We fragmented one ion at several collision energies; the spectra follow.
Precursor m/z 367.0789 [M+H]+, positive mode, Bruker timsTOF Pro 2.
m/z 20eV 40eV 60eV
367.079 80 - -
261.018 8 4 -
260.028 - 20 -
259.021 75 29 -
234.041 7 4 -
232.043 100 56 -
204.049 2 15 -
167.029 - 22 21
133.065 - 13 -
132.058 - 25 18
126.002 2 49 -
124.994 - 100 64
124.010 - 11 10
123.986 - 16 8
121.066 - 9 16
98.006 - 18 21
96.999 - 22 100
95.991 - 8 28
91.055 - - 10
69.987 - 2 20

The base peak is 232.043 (C12H10NO2S+) when the collision energy is low and 96.999 (C4H3NS+) when it is high.
fragments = 260.028 C9H12N2O3S2+; 259.021 C9H11N2O3S2+; 232.043 C12H10NO2S+; 204.049 C11H10NOS+; 167.029 C7H7N2OS+; 126.002 C5H4NOS+; 124.994 C5H3NOS+; 124.010 C5H4N2S+
formula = C16H18N2O4S2
smiles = n1c(C(=O)NC2CCS(=O)(=O)C2)csc1COc1ccc(C)cc1
